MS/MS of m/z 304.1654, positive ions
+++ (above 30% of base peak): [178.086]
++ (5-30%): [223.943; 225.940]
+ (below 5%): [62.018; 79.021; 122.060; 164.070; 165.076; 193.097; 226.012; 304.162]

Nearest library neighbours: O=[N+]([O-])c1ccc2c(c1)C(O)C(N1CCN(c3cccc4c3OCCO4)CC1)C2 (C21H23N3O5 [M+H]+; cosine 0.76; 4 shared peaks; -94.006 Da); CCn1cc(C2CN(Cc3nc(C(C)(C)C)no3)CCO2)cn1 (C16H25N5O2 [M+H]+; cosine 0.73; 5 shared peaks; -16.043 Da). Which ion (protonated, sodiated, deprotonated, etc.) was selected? [M+H]+. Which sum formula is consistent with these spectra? C16H21N3O3. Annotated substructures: alcohol, aniline nitrogen, benzene ring. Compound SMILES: CC(C)Cc1noc(CN2CC(CO)Oc3ccccc32)n1. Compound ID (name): (4-{[3-(2-methylpropyl)-1,2,4-oxadiazol-5-yl]methyl}-3,4-dihydro-2H-1,4-benzoxazin-2-yl)methanol. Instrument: Orbitrap ID-X. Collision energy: 15% (normalized).
